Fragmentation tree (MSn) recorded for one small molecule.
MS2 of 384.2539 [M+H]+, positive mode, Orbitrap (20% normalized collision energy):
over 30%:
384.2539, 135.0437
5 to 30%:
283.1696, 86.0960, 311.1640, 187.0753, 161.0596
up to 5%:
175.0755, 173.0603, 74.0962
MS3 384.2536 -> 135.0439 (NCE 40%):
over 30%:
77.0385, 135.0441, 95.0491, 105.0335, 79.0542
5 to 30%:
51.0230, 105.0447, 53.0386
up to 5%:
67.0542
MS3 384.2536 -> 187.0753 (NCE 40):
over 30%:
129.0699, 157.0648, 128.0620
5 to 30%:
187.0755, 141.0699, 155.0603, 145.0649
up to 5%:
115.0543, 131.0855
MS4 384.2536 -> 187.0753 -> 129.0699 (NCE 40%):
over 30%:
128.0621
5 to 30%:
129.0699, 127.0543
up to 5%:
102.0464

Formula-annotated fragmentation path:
C24H34NO3+ -(C16H27NO)-> C8H7O2+
C24H34NO3+ -(C12H23NO)-> C12H11O2+ -(C2H2O2)-> C10H9+
{"formula": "C24H33NO3", "class": "Organoheterocyclic compounds / Benzodioxoles", "smiles": "CC(C)CNC(=O)C=CC=CCCCCCCC=Cc1ccc2c(c1)OCO2", "name": "guineensine"}
